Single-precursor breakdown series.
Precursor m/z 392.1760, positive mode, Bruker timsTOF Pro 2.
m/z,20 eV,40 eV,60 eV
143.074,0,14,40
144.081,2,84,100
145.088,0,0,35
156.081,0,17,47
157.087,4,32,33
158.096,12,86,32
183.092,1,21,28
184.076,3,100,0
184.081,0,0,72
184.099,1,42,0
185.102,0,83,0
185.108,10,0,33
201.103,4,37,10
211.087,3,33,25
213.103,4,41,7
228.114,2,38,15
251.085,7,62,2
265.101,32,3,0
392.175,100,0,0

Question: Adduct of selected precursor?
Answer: [M+H]+
Question: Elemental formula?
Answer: C18H25N5O3S
Question: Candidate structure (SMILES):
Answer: S(C)(=O)(=O)N1CCc2c(cccc2-n2nnc(C(=O)NC(C)CC)c2C)C1
